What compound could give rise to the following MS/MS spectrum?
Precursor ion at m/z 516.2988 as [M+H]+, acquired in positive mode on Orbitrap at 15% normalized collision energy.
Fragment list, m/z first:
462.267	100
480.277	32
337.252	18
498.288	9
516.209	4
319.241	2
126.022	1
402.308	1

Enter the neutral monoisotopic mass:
515.2917
What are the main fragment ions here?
498.288 C26H44NO6S+; 480.277 C26H42NO5S+; 462.267 C26H40NO4S+; 337.252 C24H33O+
The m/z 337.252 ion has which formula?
C24H33O+
Losses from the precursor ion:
H2O (water) to 498.288, H4O2 (two waters) to 480.277
Which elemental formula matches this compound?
C26H45NO7S
Chemical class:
Lipids and lipid-like molecules > Steroids and steroid derivatives
Compound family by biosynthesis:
Terpenoids > Steroids > Cholane steroids
Annotated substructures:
amide, alcohol, sulfonic acid, steroid-type tetracycle
Identified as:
Taurocholic acid
Assigned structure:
CC(CCC(=O)NCCS(=O)(=O)O)C1CCC2C3C(O)CC4CC(O)CCC4(C)C3CC(O)C12C
